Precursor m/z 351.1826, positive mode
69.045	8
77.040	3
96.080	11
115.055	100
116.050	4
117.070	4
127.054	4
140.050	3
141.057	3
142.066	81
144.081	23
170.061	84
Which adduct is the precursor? [M+H]+
So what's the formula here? C20H22N4O2
Peak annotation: 170.061 C11H8NO+, 144.081 C10H10N+, 142.066 C10H8N+, 96.080 C6H10N+, 69.045 C3H5N2+
Do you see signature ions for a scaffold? 77.040 = phenyl
Equivalents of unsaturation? 12
Structural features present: amide, alcohol, benzene ring, imidazole
Structure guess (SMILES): O=C(NC1CC(Cn2ccnc2)CC1O)c1c[nH]cc1-c1ccccc1
MS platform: Bruker timsTOF Pro 2
Collision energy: 60 eV
Collision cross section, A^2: 262.6
